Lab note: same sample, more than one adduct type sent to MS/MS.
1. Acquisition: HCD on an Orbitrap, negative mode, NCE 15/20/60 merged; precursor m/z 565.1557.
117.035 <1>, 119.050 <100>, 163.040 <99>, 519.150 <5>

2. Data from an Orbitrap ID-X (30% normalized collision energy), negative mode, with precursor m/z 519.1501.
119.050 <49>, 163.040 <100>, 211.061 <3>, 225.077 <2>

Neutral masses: 520.1575 from 565.1557 as [M+HCOO]-, 520.1574 from 519.1501 as [M-H]-.
Q: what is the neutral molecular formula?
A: C25H28O12
Q: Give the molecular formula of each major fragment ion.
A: from the [M-H]- precursor, 163.040 C9H7O3-; 119.050 C8H7O-
Q: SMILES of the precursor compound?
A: COc1cc(C(=O)OCC2OC(Oc3ccccc3C=CC(=O)O)C(O)C(O)C2O)cc(OC)c1OC
